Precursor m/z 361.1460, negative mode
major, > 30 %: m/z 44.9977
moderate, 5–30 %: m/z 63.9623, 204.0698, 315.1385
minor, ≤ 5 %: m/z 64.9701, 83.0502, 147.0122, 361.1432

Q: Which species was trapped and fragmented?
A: [M]-
Q: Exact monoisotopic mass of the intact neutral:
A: 361.1460
Q: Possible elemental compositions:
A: C18H23N3O3S (-1.6 ppm), C11H26ClFN5O3P (+2.4 ppm), C18H20F5NO (-2.9 ppm); 39 CHNOPSFCl formulas within 5 ppm
Q: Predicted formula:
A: C18H23N3O3S
Q: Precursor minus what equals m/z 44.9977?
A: C17H22N3OS
Q: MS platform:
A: Orbitrap ID-X, MSn scans merged into one pseudo-MS2
Q: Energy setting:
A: NCE 15/20/40/60 merged
